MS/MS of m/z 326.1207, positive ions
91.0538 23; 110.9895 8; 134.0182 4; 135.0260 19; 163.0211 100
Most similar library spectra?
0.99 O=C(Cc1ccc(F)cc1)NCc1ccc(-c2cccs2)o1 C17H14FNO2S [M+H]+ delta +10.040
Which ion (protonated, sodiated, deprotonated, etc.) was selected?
[M+H]+
Best-fit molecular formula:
C19H19NO2S
Which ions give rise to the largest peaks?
163.0211 C9H7OS+; 135.0260 C8H7S+; 134.0182 C8H6S+; 91.0538 C7H7+
Name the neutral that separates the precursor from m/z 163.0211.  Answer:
C10H13NO
Degree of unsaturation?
11
Elucidated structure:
O=C(CCCc1ccccc1)NCc1ccc(-c2ccsc2)o1
Which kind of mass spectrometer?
Orbitrap ID-X
Energy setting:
60% (normalized)
